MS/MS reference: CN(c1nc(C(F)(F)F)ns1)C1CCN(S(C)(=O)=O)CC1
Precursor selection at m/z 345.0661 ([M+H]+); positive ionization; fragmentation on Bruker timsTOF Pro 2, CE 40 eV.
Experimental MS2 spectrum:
82.0656; 6 = C5H8N+ | 83.0731; 8 = C5H9N+ | 84.0810; 100 = C5H10N+ | 108.0117; 27 = C2H6NO2S+ | 162.0587; 36 = C6H12NO2S+ | 164.0096; 7 | 184.0157; 11 = C4H5F3N3S+
CCS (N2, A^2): 163.2
